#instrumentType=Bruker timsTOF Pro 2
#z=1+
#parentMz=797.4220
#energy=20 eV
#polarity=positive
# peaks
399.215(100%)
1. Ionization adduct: [2M+H]+
2. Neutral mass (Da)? 398.2066
3. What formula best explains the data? C20H26N6O3
4. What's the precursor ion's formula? C40H53N12O6+
